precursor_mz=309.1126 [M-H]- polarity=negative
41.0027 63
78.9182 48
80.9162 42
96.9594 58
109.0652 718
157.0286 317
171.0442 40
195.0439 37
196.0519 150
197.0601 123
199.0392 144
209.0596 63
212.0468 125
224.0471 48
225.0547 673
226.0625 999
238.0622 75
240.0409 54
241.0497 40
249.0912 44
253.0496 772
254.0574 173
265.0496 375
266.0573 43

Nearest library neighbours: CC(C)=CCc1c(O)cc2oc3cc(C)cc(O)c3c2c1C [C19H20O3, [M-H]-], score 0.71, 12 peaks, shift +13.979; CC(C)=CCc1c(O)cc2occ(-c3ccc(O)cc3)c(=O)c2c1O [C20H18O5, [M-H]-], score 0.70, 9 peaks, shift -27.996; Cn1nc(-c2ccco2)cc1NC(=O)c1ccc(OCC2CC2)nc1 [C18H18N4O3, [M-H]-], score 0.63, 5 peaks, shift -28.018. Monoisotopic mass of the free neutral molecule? 310.1205. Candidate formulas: C14H19ClN4O2 (+0.7 ppm), C19H18O4 (-2.0 ppm), C14H18F4O3 (+2.2 ppm); 22 CHNOPSFCl formulas within 5 ppm. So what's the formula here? C19H18O4. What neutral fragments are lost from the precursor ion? C4H8 (butene) to 253.0496. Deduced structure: CC(C)=CCc1c(O)cc(-c2cc3ccc(O)cc3o2)cc1O. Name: Moracin C. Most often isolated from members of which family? Moraceae. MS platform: Orbitrap ID-X. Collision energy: 60% (normalized).
